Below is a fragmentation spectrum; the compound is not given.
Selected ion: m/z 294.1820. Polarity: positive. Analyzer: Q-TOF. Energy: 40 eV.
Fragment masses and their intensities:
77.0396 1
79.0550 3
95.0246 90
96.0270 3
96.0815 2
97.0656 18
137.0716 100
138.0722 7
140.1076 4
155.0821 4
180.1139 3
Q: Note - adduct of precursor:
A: [M+H]+
Q: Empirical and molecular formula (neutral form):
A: C15H23N3O3
Q: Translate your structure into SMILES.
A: CC(C)n1cnc(C(=O)N2CCOC3(CCCOC3)C2)c1
